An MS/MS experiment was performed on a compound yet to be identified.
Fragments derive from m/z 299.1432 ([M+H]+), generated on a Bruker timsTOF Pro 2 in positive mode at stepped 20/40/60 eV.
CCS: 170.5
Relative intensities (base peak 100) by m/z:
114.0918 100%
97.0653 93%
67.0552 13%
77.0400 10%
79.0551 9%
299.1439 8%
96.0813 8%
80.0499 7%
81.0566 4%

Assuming [M+H]+, what neutral mass results? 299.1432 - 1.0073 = 298.1359 Da.
Of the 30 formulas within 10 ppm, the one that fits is C14H22N2O3S (+2.7 ppm, RDBE 5).
Candidate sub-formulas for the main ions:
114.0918 C6H12NO+, loss of C8H11NO2S
97.0653 C6H9O+, loss of C8H14N2O2S
96.0813 C6H10N+, loss of C8H13NO3S
80.0499 C5H6N+, loss of C9H17NO3S
79.0551 C6H7+, loss of C8H16N2O3S
77.0400 C6H5+, loss of C8H18N2O3S; phenyl
67.0552 C5H7+, loss of C9H16N2O3S
ID: CCc1ccccc1S(=O)(=O)NC1(CN)CCOCC1  FORMULA: C14H22N2O3S
